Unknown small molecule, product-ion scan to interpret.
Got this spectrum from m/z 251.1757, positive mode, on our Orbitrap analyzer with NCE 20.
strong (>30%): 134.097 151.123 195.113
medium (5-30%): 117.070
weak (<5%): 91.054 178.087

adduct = [M+H]+
formula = C14H22N2O2
class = Benzene and substituted derivatives / Phenethylamines
smiles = CC(C)(C)OC(=O)NC(CN)Cc1ccccc1
